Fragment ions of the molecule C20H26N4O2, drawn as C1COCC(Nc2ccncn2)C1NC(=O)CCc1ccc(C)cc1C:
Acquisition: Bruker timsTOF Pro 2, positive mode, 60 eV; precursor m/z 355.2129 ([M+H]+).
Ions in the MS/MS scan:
mz 83.0496 abund 20 (C5H7O+)
mz 91.0548 abund 15 (C7H7+)
mz 96.0561 abund 66 (C4H6N3+)
mz 108.0560 abund 39 (C5H6N3+)
mz 119.0859 abund 100 (C9H11+)
mz 122.0718 abund 21 (C6H8N3+)
mz 148.0873 abund 15 (C8H10N3+)
mz 178.0982 abund 17 (C9H12N3O+)
Collision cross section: 186.6
